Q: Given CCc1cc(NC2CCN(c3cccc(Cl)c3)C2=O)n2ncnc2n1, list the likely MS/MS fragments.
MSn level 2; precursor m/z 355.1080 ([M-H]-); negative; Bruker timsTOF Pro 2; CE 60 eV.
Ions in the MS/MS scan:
strong (> 30 %):
161.0829 [C8H9N4-]
medium (5–30 %):
119.0604 / 146.0590 / 146.0716 / 147.0674 [C7H7N4-] / 162.0808 / 188.0939 [C9H10N5-]
weak (≤ 5 %):
83.0355
